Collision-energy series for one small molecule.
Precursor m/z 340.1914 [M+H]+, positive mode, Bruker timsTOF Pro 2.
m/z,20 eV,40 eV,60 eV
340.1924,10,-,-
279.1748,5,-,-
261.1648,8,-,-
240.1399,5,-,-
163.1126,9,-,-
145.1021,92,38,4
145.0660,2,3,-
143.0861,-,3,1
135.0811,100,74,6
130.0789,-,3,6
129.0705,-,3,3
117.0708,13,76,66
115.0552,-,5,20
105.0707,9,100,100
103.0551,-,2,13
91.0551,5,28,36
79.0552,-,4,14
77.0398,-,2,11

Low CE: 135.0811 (C9H11O+) most intense. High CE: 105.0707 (C8H9+) most intense.
1. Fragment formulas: 145.1021 C11H13+, 135.0811 C9H11O+, 117.0708 C9H9+, 115.0552 C9H7+, 105.0707 C8H9+, 103.0551 C8H7+, 91.0551 C7H7+, 79.0552 C6H7+
2. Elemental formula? C21H25NO3
3. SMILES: O=C(NCc1ccc(CCO)cc1)C1CCCOC1c1ccccc1
